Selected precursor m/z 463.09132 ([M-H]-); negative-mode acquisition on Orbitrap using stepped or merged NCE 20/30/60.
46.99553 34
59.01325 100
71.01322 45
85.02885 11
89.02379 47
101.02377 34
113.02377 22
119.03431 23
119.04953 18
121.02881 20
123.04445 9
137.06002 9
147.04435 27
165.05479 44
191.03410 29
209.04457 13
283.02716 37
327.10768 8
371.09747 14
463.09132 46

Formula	C18H24O12S
Precursor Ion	C18H23O12S-
Class	Lipids and lipid-like molecules / Prenol lipids
Smiles	OC1C=C(COC(=O)SC)C2C(OC3OC(CO)C(O)C(O)C3O)OC=C(C(=O)O)C12
Name	paederosidic acid
Reported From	Paederia scandens, Paederia foetida, Saprosma scortechinii
